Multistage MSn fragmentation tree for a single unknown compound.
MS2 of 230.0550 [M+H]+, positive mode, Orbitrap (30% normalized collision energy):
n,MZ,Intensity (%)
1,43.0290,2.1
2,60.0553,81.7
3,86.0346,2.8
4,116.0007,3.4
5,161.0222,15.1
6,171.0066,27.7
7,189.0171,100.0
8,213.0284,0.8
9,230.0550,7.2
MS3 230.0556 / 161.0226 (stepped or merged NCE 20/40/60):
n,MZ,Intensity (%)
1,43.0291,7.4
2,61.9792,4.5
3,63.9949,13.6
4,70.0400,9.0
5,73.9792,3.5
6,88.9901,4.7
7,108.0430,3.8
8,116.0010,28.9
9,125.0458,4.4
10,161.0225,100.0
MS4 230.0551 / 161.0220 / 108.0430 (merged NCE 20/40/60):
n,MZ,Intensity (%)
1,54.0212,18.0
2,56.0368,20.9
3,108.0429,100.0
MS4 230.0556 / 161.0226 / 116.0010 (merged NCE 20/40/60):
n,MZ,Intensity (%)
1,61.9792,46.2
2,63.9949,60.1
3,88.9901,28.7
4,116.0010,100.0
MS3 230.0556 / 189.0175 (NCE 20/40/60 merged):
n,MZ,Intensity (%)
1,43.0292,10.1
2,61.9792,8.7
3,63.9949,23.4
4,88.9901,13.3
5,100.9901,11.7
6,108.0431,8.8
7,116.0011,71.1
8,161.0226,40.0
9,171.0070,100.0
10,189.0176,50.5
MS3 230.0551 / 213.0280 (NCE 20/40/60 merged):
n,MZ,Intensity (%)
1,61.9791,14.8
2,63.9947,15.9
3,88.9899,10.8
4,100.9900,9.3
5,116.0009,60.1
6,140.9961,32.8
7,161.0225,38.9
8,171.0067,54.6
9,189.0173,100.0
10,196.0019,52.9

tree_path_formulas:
C6H9ClN7O+, minus C3H5 gives C3H4ClN7O+
C6H9ClN7O+, minus H3N gives C6H6ClN6O+
Formula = C6H8ClN7O
Smiles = NC(N)=NC(=O)c1nc(Cl)c(N)nc1N
Name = Amiloride
